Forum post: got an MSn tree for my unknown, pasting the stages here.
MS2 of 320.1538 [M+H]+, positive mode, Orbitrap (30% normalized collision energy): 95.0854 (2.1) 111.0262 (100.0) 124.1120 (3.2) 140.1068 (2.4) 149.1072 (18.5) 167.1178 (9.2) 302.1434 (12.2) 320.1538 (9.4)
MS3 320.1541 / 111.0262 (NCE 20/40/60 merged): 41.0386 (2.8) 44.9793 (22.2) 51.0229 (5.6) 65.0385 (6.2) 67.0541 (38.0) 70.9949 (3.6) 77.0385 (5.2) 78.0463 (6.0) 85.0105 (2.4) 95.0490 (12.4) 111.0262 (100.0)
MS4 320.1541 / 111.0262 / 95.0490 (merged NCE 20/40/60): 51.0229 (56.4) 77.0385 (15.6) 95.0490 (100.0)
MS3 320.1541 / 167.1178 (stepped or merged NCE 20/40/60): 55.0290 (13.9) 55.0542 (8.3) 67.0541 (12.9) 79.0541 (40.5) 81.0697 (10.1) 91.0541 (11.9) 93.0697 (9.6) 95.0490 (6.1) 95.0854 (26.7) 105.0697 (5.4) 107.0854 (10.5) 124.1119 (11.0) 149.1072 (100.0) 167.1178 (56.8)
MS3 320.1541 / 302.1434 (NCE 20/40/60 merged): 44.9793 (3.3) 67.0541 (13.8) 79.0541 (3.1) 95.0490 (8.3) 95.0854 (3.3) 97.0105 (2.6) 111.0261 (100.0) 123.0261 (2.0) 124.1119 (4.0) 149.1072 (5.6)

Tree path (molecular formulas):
C15H22N5OS+, minus C9H15N5O gives C6H7S+
C15H22N5OS+, minus H2O gives C15H20N5S+
Q: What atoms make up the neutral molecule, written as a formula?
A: C15H21N5OS
Q: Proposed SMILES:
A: c1(CCn2nnnc2N2CC3CCC(O)CC3C2)cccs1
